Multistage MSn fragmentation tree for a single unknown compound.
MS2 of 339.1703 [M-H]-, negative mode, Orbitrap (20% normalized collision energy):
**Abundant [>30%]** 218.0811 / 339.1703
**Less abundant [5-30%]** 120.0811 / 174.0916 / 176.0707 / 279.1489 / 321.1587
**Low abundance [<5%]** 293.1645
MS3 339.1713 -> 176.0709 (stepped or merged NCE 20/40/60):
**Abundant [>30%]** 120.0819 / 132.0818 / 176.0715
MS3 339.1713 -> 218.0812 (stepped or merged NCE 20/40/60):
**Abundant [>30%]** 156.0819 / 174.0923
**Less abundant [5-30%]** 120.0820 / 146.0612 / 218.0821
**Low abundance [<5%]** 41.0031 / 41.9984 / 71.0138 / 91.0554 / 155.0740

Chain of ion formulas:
C20H23N2O3- -(C10H13NO)-> C10H10NO2-
C20H23N2O3- -(C8H11N)-> C12H12NO3-
Formula	C20H24N2O3
Smiles	c1cccc(CCNC(CC(=O)Nc2cc(C)ccc2C)C(=O)O)c1
